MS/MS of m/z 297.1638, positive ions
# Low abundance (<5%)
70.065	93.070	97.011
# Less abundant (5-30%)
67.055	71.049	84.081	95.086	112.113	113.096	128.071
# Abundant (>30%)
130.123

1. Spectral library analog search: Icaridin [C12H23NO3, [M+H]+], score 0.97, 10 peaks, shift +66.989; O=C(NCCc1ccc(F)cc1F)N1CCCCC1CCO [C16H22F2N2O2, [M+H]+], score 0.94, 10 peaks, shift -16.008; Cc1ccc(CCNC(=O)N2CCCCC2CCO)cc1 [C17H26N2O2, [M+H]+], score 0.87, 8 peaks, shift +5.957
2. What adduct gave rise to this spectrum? [M+H]+
3. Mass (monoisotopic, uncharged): 296.1558
4. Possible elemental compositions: C15H24N2O2S (+2.3 ppm), C12H23ClF2N4 (-4.8 ppm), C11H24N2O7 (-6.2 ppm); 23 CHNOPSFCl formulas within 10 ppm
5. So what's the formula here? C15H24N2O2S
6. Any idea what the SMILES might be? N1(C(=O)NCCCc2cccs2)CCCCC1CCO
7. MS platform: Bruker timsTOF Pro 2
8. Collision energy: 40 eV
9. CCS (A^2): 166.1
